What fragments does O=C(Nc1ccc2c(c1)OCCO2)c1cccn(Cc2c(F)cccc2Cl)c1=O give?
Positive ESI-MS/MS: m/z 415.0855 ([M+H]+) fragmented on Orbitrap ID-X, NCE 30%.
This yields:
- Major, >30%: 282.0330
- Moderate, 5-30%: 143.0059; 264.0223; 397.0750
- Minor, <5%: 415.0857
